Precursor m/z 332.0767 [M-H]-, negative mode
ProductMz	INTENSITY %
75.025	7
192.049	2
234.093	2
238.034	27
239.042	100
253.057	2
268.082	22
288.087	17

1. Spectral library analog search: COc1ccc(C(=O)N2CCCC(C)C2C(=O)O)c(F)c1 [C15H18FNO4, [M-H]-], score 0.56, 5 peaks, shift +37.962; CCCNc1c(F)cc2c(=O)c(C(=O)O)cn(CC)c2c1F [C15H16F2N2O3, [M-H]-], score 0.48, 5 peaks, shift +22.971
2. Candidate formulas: C17H16FNO3S (+1.5 ppm), C8H17ClFN5O6 (-3.5 ppm), C11H17FN5O2PS (+4.6 ppm); 74 CHNOPSFCl formulas within 10 ppm
3. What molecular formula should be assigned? C17H16FNO3S
4. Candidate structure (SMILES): CCC1c2ccsc2CCN1C(=O)c1ccc(C(=O)O)cc1F
5. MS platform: Bruker timsTOF Pro 2
6. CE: 40 eV
7. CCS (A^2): 184.6
